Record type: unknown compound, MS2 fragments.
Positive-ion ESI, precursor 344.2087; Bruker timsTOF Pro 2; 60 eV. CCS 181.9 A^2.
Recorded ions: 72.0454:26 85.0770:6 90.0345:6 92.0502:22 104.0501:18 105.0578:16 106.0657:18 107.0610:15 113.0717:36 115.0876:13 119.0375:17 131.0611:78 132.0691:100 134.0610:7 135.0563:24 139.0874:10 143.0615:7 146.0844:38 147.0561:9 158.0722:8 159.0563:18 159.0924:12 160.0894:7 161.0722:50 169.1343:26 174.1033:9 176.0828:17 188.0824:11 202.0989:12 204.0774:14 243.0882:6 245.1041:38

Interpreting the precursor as [M+H]+ gives M = 344.2087 - 1.0073, i.e. 343.2014 Da.
A 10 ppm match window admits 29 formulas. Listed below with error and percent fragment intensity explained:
C15H26FN5O3 -1.6 ppm, 58%
C18H25N5O2 +1.7 ppm, 100%
C16H30N3O3P -3.1 ppm, 58%
C13H26ClN9 +4.2 ppm, 66%
C15H29N5O2S -8.1 ppm, 58%
C13H26ClN9 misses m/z 113.0717; C18H25N5O2 gets it as C5H9N2O+.
Most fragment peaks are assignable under C18H25N5O2, so it is kept (+1.7 ppm, RDBE 9).
Top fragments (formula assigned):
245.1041 C12H13N4O2+, loss of C6H13N
161.0722 C9H9N2O+, loss of C9H17N3O
132.0691 C8H8N2+, loss of C10H18N3O2
131.0611 C8H7N2+, loss of C10H19N3O2
113.0717 C5H9N2O+, loss of C13H17N3O
Identity: N,N,3,3-tetramethyl-4-{3-methylimidazo[1,5-a]pyridine-6-carbonyl}piperazine-1-carboxamide, C18H25N5O2, structure Cc1ncc2ccc(C(=O)N3CCN(C(=O)N(C)C)CC3(C)C)cn12.
